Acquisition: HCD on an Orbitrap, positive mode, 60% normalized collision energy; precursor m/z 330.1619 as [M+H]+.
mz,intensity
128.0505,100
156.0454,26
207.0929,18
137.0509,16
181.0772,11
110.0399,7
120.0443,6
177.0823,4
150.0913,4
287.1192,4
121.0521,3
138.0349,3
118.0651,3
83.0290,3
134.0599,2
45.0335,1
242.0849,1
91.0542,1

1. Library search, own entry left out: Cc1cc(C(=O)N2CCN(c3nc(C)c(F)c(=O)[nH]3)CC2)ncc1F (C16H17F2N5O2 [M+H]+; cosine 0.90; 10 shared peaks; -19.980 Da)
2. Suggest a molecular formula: C18H20FN3O2
3. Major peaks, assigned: 207.0929 C11H12FN2O+, 181.0772 C9H10FN2O+, 137.0509 C7H6FN2+
4. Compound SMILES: COc1ccccc1N1CCN(C(=O)c2ccc(F)c(C)n2)CC1
